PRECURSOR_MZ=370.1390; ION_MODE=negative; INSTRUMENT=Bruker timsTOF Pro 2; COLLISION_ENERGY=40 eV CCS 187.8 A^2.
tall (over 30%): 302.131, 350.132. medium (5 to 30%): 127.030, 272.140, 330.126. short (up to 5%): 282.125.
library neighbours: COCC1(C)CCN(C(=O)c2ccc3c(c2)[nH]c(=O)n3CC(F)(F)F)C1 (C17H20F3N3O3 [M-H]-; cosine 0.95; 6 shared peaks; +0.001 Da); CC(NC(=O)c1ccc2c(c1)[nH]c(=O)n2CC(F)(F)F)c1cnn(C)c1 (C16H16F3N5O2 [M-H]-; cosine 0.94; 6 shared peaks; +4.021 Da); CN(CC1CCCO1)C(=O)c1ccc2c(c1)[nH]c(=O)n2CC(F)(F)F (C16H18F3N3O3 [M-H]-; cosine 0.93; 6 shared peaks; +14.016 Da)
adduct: [M-H]-
neutral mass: 371.1457
formula: C17H20F3N3O3
neutral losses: FH (hydrogen fluoride) to 350.132
smiles: CCN(CC1CCOC1)C(=O)c1ccc2c(c1)[nH]c(=O)n2CC(F)(F)F
